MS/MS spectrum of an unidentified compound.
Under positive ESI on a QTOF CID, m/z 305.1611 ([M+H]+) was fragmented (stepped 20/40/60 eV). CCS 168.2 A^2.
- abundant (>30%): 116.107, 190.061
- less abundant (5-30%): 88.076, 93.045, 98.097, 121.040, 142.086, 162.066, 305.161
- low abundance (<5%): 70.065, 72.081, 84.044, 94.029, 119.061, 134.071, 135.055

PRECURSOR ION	C15H21N4O3+
FRAGMENTS	190.061 C9H8N3O2+; 116.107 C6H14NO+; 88.076 C4H10NO+
FORMULA	C15H20N4O3
RDBE	8
SMILES	CC1COCCCN1C(=O)Nc1cn(C)nc1-c1ccco1
